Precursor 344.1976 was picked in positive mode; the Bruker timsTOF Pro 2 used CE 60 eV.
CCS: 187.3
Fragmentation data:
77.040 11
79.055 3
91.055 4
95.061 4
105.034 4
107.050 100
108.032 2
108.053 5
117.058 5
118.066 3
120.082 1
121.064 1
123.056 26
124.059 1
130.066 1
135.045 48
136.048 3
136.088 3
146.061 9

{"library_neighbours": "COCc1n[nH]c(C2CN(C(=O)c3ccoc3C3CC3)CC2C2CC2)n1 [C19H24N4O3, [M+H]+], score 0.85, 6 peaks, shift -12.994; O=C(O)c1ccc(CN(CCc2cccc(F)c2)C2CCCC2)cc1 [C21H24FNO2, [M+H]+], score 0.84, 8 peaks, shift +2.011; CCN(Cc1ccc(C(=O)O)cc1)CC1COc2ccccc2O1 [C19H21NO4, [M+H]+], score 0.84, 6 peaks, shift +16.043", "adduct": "[M+H]+", "neutral_mass": "343.1896", "formula": "C19H25N3O3", "fragments": "146.061 C9H8NO+, 135.045 C8H7O2+, 123.056 C6H7N2O+, 117.058 C8H7N+, 107.050 C7H7O+, 105.034 C7H5O+, 95.061 C5H7N2+, 77.040 C6H5+", "diagnostic_ions": "105.034 = benzoyl, 91.055 = benzyl/tropylium, 77.040 = phenyl", "groups": "carboxylic acid; amide; benzene ring; pyrazole", "smiles": "CCc1c(C(=O)N(C)Cc2ccc(C(=O)O)cc2)cnn1C(C)(C)C", "name": "4-{[1-(1-tert-butyl-5-ethyl-1H-pyrazol-4-yl)-N-methylformamido]methyl}benzoic acid"}
